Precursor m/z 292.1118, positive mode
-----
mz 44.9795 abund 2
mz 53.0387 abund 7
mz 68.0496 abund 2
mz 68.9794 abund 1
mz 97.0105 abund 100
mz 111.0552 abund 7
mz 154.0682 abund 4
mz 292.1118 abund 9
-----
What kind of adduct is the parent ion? [M+H]+. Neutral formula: C14H17N3O2S. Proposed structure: COc1nccc(C(=O)N(Cc2cccs2)C(C)C)n1. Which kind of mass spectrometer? Orbitrap ID-X. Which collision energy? stepped or merged NCE 15/20/60.
